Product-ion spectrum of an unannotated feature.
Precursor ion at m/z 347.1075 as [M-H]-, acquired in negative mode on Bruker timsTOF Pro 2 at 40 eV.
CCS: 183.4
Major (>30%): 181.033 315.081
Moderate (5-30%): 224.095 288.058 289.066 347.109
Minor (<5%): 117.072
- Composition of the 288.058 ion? C14H12N2O3S-
- Candidate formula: C17H20N2O4S
- From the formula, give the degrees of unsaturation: 9
- Elucidated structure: COCCn1cc(NS(=O)(=O)c2ccc3c(c2)CCC3)ccc1=O
- Title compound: N-[1-(2-methoxyethyl)-6-oxo-1,6-dihydropyridin-3-yl]-2,3-dihydro-1H-indene-5-sulfonamide
